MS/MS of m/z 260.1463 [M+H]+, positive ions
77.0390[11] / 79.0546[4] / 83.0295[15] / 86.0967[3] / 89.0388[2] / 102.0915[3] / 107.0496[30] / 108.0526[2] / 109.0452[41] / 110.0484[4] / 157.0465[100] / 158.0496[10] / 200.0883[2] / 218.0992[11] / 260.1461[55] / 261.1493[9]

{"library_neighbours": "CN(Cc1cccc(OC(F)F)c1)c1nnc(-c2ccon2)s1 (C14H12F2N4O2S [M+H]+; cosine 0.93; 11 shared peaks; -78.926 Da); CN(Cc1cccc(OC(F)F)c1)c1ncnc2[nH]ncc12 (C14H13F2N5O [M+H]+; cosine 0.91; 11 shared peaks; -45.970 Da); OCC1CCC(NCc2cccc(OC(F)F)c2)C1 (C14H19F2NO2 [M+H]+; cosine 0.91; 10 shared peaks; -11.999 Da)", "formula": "C13H19F2NO2", "fragments": "157.0465 C8H7F2O+, 109.0452 C7H6F+, 107.0496 C7H7O+", "smiles": "N(CCO)(Cc1cccc(OC(F)F)c1)C(C)C", "instrument": "Bruker timsTOF Pro 2", "collision_energy": "stepped 20/40/60 eV", "ccs": "154.7"}
